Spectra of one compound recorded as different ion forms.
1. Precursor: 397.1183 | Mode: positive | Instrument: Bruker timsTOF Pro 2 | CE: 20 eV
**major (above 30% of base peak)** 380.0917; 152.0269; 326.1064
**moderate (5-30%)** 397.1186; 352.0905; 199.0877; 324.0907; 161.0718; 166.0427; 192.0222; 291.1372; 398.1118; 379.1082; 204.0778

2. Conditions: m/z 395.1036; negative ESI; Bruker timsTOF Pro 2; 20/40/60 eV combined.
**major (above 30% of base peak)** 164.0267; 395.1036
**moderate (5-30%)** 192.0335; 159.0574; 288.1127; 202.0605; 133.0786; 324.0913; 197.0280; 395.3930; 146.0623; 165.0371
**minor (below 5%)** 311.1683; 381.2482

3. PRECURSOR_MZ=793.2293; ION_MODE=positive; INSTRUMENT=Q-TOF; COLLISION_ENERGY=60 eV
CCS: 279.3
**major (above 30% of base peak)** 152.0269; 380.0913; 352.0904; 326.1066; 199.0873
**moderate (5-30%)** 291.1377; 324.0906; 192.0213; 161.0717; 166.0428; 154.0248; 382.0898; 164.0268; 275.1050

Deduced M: 396.1110 from 397.1183 as [M+H]+, 396.1109 from 395.1036 as [M-H]-, 396.1110 from 793.2293 as [2M+H]+.
formula: C19H17ClN6O2
fragments: from the [2M+H]+ precursor, 380.0913 C19H15ClN5O2+; 161.0717 C9H9N2O+
smiles: Cc1c(C(=O)Nc2ccc3c(c2)N(C(N)=O)CC3)nnn1-c1ccccc1Cl
